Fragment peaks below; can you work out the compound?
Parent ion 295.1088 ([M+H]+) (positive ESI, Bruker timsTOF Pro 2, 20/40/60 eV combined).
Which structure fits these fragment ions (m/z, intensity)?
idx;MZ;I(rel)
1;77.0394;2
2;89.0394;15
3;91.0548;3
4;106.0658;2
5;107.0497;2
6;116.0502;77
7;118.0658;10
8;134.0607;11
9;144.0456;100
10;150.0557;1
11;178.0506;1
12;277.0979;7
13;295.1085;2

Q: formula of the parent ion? C17H15N2O3+. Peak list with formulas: 144.0456 C9H6NO+; 116.0502 C8H6N+; 89.0394 C7H5+. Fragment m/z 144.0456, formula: C9H6NO+. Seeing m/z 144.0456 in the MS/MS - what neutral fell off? C8H9NO2. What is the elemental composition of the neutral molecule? C17H14N2O3. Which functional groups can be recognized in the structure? carboxylic acid; amide; benzene ring; indole. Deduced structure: Cc1ccc(C(=O)O)cc1NC(=O)c1cccc2cc[nH]c12.
